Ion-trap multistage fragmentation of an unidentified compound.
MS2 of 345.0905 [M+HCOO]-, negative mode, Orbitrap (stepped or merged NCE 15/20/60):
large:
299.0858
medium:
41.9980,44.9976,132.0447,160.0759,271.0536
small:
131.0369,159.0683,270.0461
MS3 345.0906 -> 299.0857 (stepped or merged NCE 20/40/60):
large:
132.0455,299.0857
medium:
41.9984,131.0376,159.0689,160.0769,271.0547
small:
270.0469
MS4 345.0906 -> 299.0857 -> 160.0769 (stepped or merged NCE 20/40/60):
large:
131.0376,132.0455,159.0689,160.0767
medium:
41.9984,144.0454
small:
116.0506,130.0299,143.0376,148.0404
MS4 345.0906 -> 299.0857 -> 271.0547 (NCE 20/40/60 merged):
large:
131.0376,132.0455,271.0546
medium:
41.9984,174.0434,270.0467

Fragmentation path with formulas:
C17H17N2O4S- -(CH2O2)-> C16H15N2O2S- -(C6H5NOS)-> C10H10NO-
C17H17N2O4S- -(CH2O2)-> C16H15N2O2S- -(C2H4)-> C14H11N2O2S-
{"formula": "C16H16N2O2S", "name": "1-ETHYL-2-OXO-N-[(THIOPHEN-2-YL)METHYL]-2,3-DIHYDRO-1H-INDOLE-5-CARBOXAMIDE", "smiles": "CCN1C(=O)Cc2cc(C(=O)NCc3cccs3)ccc21"}
